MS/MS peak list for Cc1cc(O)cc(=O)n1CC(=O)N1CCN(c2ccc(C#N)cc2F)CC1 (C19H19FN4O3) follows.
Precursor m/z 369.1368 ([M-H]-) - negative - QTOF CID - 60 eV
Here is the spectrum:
92.051 16
94.030 31
95.015 13
96.046 15
100.020 6
108.045 7
120.026 4
120.045 5
122.024 38
135.036 17
136.040 100
164.035 33
